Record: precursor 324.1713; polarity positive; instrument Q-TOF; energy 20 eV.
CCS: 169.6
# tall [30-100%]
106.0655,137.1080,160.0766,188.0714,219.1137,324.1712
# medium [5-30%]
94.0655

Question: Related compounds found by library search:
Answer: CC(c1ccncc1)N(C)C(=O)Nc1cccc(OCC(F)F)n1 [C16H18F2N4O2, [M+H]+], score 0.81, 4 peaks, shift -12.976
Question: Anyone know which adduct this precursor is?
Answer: [M+H]+
Question: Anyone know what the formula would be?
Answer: C19H21N3O2
Question: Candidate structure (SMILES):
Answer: c1ccc2[nH]cc(CC(=O)N(C)CCc3ccccn3)c2c1OC
